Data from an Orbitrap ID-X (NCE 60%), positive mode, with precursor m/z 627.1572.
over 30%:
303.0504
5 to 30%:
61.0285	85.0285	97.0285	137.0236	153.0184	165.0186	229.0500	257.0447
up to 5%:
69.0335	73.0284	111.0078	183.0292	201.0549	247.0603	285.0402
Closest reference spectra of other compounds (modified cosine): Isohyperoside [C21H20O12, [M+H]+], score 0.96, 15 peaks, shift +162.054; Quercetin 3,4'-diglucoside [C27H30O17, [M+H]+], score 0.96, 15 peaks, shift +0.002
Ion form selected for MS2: [M+H]+
Enter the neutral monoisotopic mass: 626.1483
Possible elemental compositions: C19H35ClN4O15S (-1.4 ppm), C17H34ClF3N4O13S (+2.5 ppm), C27H30O17 (+2.6 ppm), C23H28FN8O8PS (+4.3 ppm), C36H26F3O5P (+4.7 ppm); 560 CHNOPSFCl formulas within 5 ppm
So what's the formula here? C27H30O17
Note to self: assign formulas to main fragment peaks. 303.0504 C15H11O7+; 257.0447 C14H9O5+; 153.0184 C7H5O4+; 85.0285 C4H5O2+; 61.0285 C2H5O2+
Anything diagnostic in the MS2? 153.0184 = flavonoid A-ring RDA ion (1,3A+)
How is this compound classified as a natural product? Shikimates and Phenylpropanoids; Flavonoids; Flavonols
Top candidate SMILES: O=c1c(OC2OC(CO)C(OC3OC(CO)C(O)C(O)C3O)C(O)C2O)c(-c2ccc(O)c(O)c2)oc2cc(O)cc(O)c12
What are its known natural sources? Prunus persica, Prunus dulcis, Prunus avium
